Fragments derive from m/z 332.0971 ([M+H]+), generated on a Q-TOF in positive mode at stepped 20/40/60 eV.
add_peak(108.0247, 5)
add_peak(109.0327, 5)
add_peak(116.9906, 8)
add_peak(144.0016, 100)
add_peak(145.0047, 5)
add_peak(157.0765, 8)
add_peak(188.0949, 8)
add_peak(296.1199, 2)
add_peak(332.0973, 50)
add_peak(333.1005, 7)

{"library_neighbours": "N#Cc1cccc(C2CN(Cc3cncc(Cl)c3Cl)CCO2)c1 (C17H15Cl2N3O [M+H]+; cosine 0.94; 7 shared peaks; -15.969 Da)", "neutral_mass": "331.0888", "candidate_formulas": "C14H16ClF2N3O2 (-0.3 ppm), C18H13N5S (+2.0 ppm), C17H15ClFN3O (+3.2 ppm), C20H14ClN3 (+6.6 ppm), C16H23Cl2NS (-9.1 ppm); 65 CHNOPSFCl formulas within 10 ppm", "formula": "C17H15ClFN3O", "precursor_ion": "C17H16ClFN3O+", "groups": "tertiary amine; nitrile; benzene ring; pyridine; morpholine; aryl fluoride; aryl chloride", "smiles": "C1COC(c2cccc(C#N)c2)CN1Cc1c(Cl)ccnc1F"}
